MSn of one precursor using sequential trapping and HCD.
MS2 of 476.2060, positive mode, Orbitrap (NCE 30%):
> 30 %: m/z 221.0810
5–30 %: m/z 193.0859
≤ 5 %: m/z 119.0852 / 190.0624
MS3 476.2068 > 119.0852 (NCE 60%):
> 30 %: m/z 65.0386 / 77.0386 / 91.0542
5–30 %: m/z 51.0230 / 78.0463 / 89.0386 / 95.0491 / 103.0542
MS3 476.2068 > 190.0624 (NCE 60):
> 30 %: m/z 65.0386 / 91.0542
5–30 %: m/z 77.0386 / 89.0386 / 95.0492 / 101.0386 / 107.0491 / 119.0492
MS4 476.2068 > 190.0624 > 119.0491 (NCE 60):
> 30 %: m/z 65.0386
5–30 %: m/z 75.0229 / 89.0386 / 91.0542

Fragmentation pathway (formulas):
C28H30NO6+ -(C19H19NO6)-> C9H11+
C28H30NO6+ -(C17H20NO3)-> C11H10O3+ -(C3H3O2)-> C8H7O+
Adduct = [M+H]+
Formula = C28H29NO6
Smiles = COc1cc(C=Cc2ccc(NC(=O)C=Cc3cc(OC)c(OC)c(OC)c3)cc2)cc(OC)c1
Name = STAT3-IN-1
